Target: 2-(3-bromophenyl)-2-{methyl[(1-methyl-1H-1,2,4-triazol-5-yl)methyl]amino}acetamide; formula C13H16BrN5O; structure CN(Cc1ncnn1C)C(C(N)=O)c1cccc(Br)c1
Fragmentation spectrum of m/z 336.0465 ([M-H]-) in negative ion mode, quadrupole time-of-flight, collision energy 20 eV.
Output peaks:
strong (>30%): 211.972 [C8H7BrNO-] 96.057 [C4H6N3-]
medium (5-30%): 212.007 [C9H11BrN-]
weak (<5%): 78.918 [Br-]
Ion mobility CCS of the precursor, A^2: 180.0
